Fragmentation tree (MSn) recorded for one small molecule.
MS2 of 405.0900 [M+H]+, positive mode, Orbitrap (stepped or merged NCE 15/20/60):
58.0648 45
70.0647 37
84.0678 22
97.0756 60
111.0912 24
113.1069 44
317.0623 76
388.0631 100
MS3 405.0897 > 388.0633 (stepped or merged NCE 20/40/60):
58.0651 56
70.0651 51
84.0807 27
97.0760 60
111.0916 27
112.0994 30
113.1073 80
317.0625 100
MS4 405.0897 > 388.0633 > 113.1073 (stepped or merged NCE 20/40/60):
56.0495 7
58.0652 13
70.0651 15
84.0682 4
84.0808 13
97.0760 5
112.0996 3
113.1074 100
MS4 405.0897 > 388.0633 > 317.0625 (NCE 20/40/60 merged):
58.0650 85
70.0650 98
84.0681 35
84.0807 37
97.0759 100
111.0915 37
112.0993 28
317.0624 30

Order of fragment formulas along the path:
C14H21N4O6S2+ -(H3N)-> C14H18N3O6S2+ -(C8H5NO6S2)-> C6H13N2+
C14H21N4O6S2+ -(H3N)-> C14H18N3O6S2+ -(C2HNO2)-> C12H17N2O4S2+
{"formula": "C14H20N4O6S2", "smiles": "COC(=O)c1csc(S(=O)(=O)N2CCN(C(C)C(=O)NC(N)=O)CC2)c1"}
